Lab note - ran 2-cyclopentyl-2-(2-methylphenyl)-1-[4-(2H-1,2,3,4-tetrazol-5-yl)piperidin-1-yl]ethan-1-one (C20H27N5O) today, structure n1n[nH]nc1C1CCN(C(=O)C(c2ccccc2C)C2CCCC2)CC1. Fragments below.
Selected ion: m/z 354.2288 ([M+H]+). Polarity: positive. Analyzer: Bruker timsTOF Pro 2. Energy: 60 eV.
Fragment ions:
(77.0392,76) C6H5+ | (79.0548,82) C6H7+ | (103.0547,66) C8H7+ | (105.0705,999) C8H9+
